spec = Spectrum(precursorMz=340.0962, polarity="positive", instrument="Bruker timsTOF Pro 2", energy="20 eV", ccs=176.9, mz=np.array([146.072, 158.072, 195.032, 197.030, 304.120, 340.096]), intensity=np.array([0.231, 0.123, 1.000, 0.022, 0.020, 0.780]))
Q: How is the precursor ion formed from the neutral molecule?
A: [M+H]+
Q: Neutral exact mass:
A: 339.0887
Q: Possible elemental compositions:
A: C17H14ClN5O (+0.7 ppm), C9H18ClF4N5S (-5.4 ppm), C13H20F2NO3PS (+5.8 ppm), C12H14FN7O2S (-7.2 ppm); 88 CHNOPSFCl formulas within 10 ppm
Q: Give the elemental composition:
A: C17H14ClN5O
Q: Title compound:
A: 4-chloro-7-{[(1-phenyl-1H-1,2,4-triazol-5-yl)methyl]amino}-2,3-dihydro-1H-isoindol-1-one
Q: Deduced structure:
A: c1cccc(-n2ncnc2CNc2ccc(Cl)c3c2C(=O)NC3)c1
